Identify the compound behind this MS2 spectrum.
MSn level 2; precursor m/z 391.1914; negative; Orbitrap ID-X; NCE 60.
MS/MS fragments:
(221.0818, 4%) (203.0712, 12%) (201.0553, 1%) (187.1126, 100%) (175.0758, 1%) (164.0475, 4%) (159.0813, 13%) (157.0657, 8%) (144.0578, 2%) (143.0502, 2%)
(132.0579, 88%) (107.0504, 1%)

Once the [M-H]- adduct is accounted for, M = 391.1914 + 1.0073 = 392.1987 Da.
Even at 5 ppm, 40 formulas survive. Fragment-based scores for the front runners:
C25H28O4 -0.2 ppm, 100%
C23H30F2OS +0.3 ppm, 99%
C22H29FO5 -3.1 ppm, 100%
Candidate C25H28O4 preferred (-0.2 ppm, RDBE 12); candidates such as C22H29FO5 achieve the same coverage only with more heteroatom kinds.
Main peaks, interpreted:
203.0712 C12H11O3-, loss of C13H16O
187.1126 C13H15O-, loss of C12H12O3
159.0813 C11H11O-, loss of C14H16O3
157.0657 C11H9O-, loss of C14H18O3
132.0579 C9H8O-, loss of C16H19O3
Proposed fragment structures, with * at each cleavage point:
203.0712 *Oc1c(C(*)=O)ccc(O)c1CC=C(C)C
187.1126 *CC(*)c1ccc(O)c(CC=C(C)C)c1
159.0813 *c1ccc(O)c(CC=C(C)C)c1
157.0657 *c1ccc(O)c(CC=C(C)C)c1*
The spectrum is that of Glabrol, C25H28O4, SMILES C(C)(C)=CCc1cc(C2CC(=O)c3ccc(O)c(CC=C(C)C)c3O2)ccc1O.
